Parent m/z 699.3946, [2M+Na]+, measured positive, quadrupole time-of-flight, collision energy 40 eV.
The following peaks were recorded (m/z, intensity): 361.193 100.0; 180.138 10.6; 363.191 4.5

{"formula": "C18H30N2O2S", "smiles": "CC(C)CC1(CO)CCCN1C(=O)NCC(C)(C)c1cccs1", "name": "2-(hydroxymethyl)-N-[2-methyl-2-(thiophen-2-yl)propyl]-2-(2-methylpropyl)pyrrolidine-1-carboxamide"}
